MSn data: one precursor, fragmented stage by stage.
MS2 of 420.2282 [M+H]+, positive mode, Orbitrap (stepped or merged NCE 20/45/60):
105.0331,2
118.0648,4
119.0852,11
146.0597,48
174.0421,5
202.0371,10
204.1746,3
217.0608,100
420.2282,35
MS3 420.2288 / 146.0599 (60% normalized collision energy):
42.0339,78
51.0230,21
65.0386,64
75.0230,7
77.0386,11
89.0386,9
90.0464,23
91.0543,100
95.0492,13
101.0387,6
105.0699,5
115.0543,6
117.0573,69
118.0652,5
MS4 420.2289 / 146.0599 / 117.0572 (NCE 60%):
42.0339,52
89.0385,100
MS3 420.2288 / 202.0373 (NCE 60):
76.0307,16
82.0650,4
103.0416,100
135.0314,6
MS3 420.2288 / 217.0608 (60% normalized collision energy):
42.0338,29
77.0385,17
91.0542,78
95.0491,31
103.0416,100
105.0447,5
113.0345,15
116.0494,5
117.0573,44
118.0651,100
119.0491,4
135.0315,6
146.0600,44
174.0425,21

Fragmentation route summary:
C25H30N3O3+, minus C16H22N2O2 gives C9H8NO+, minus CHO gives C8H7N+
C25H30N3O3+, minus C15H24N gives C10H6N2O3+
C25H30N3O3+, minus C14H21N gives C11H9N2O3+
Q: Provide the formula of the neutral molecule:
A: C25H29N3O3
Q: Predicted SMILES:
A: Cc1ccc(CC2CCN(C(=O)c3ccc(C4(C)NC(=O)NC4=O)cc3)CC2)cc1C
